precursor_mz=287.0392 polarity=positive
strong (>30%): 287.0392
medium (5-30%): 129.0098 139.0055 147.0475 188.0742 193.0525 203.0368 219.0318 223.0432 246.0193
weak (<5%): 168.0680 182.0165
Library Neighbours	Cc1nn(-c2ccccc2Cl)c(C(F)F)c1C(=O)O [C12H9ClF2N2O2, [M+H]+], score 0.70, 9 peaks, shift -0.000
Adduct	[M+H]+
Formula	C12H9ClF2N2O2
Groups	carboxylic acid, benzene ring, pyrazole, aryl chloride
Smiles	Cc1nn(-c2cccc(Cl)c2)c(C(F)F)c1C(=O)O
Name	1-(3-chlorophenyl)-5-(difluoromethyl)-3-methyl-1H-pyrazole-4-carboxylic acid
Instrument	Orbitrap ID-X
Collision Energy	NCE 20/45/60 merged
